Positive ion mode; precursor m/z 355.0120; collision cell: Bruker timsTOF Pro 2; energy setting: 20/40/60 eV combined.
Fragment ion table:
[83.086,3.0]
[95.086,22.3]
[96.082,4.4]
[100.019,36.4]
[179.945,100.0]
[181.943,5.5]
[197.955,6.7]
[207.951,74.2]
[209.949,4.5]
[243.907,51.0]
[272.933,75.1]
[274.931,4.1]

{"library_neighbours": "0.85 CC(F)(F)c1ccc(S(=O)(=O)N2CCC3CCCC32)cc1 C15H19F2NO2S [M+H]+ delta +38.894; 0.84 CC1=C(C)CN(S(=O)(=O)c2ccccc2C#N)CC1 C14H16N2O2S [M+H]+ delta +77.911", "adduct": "[M+H]+", "formula": "C14H15BrN2O2S", "fragments": "272.933 C8H6BrN2O2S+; 243.907 C7H3BrNO2S+; 179.945 C7H3BrN+", "groups": "nitrile; sulfonamide; benzene ring; aryl bromide", "smiles": "CC1=C(C)CN(S(=O)(=O)c2ccc(C#N)c(Br)c2)CC1"}
